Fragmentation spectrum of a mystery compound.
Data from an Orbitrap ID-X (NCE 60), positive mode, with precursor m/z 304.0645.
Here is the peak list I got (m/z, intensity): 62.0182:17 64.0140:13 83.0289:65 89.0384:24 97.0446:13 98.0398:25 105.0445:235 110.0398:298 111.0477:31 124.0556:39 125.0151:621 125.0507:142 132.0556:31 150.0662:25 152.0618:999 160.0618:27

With [M+H]+ as the ion type, we get M = 304.0645 - 1.0073 = 303.0572.
The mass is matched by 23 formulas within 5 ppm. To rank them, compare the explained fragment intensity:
C14H11FN3O2P -0.2 ppm, 98%
C15H11ClFN3O -0.8 ppm, 98%
C11H12F2N3O3P -4.0 ppm, 98%
C8H8ClF2N9 +4.3 ppm, 98%
C12H12ClF2N3O2 -4.6 ppm, 98%
Equal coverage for C15H11ClFN3O and C8H8ClF2N9 in the MS/MS; the formula we report is C15H11ClFN3O (-0.8 ppm, RDBE 11).
How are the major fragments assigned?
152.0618 C7H7FN3+, loss of C8H5ClO
132.0556 C7H6N3+, loss of C8H6ClFO
125.0151 C7H6Cl+, loss of C8H6FN3O; chlorobenzyl
The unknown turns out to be EDJ-MED-c8e7a002-13; its formula is C15H11ClFN3O and its SMILES is Clc1cccc(CC(=O)Nc2n[nH]c3cccc(F)c23)c1.
